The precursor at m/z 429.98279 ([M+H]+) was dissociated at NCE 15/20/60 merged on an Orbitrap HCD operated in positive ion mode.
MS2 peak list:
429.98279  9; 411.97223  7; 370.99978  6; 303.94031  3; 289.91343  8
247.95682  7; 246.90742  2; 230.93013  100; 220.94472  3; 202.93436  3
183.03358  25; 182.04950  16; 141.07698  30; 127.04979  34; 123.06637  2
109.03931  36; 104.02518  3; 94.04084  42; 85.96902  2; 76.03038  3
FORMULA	C13H12IN5O2S
SMILES	O=C(NC(=S)NNC(=O)c1cc(C)[nH]n1)c1ccccc1I
